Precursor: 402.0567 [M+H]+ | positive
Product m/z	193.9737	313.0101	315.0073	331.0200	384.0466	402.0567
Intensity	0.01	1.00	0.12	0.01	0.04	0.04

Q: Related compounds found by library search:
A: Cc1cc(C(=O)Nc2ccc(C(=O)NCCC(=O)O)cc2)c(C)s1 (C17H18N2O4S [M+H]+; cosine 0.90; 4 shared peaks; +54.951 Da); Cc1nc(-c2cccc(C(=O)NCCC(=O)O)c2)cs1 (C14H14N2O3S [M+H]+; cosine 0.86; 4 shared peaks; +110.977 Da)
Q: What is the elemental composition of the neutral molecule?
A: C18H15N3O4S2
Q: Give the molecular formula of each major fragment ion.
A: 384.0466 C18H14N3O3S2+, 313.0101 C15H9N2O2S2+
Q: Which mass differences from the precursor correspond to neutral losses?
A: H2O (water) to 384.0466
Q: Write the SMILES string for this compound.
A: O=C(O)CCNC(=O)c1ccc(NC(=O)c2cnc(-c3ccsc3)s2)cc1
Q: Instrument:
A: Bruker timsTOF Pro 2
Q: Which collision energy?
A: 20 eV
Q: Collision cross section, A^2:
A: 205.6
